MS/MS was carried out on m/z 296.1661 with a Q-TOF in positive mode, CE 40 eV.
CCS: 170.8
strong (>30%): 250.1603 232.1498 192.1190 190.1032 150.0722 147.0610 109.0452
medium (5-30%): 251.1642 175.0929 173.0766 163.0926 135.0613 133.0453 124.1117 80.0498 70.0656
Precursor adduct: [M+H]+
Which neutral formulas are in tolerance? C16H22FNO3 (+1.5 ppm), C13H27Cl2N3 (+2.1 ppm), C11H23ClFN5O (+4.4 ppm), C9H19F2N7O2 (+6.8 ppm), C14H21F4NO (+9.8 ppm); 18 CHNOPSFCl formulas within 10 ppm
Anyone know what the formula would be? C16H22FNO3
Major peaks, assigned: 250.1603 C15H21FNO+, 190.1032 C12H13FN+, 147.0610 C10H8F+
Which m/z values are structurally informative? 109.0452 = fluorobenzyl
What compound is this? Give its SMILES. CC(C)(O)C(=O)N1CCC(O)(Cc2cccc(F)c2)CC1
Putative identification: 1-{4-[(3-fluorophenyl)methyl]-4-hydroxypiperidin-1-yl}-2-hydroxy-2-methylpropan-1-one
